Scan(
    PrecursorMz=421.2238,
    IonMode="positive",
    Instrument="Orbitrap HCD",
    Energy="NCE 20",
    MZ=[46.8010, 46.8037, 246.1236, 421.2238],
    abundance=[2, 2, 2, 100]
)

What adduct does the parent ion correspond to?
[M+H]+
Anyone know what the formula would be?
C24H28N4O3
Class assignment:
Diazinanes / Piperazines
Assigned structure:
COc1cc2nc(C3CC3)nc(N3CCN(c4ccccc4OC)CC3)c2cc1OC
